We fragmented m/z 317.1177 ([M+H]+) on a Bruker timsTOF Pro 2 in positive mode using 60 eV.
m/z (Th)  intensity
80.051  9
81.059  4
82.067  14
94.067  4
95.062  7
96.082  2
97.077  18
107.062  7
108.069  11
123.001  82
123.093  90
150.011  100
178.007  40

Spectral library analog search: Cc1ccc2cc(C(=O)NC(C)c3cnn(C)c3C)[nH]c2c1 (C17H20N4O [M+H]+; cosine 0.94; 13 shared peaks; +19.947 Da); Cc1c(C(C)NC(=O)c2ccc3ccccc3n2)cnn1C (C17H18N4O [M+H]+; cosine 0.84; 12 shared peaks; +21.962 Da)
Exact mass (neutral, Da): 316.1091
Suggest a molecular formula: C16H17ClN4O
Determine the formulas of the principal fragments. 178.007 C9H5ClNO+; 150.011 C8H5ClN+; 123.093 C7H11N2+
What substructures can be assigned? amide, benzene ring, indole, pyrazole, aryl chloride
Annotation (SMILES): Cc1c(C(C)NC(=O)c2[nH]c3ccccc3c2Cl)cnn1C
